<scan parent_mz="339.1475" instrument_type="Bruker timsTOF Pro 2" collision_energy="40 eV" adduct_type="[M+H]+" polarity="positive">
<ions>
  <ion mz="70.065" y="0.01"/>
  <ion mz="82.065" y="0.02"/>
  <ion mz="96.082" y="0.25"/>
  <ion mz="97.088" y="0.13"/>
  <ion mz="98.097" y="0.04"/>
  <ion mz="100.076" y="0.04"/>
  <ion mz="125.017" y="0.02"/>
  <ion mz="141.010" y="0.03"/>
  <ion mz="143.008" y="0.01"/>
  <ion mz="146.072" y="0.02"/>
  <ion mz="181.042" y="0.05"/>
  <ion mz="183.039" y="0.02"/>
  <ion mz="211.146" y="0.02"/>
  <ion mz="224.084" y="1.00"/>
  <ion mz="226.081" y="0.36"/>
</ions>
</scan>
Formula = C17H23ClN2O3
Smiles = O=C(CN1CCC(Oc2ccccc2Cl)CC1)N1CCOCC1
